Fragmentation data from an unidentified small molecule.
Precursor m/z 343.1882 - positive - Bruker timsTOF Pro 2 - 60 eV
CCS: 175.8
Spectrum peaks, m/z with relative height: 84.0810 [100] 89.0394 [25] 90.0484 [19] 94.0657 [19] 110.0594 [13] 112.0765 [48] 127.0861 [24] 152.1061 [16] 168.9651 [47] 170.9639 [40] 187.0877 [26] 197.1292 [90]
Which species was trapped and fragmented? [M+H]+. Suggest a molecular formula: C17H22N6O2. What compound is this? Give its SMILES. NC(=O)C1CCCN(C(=O)CCCn2nnc(-c3ccccc3)n2)C1.
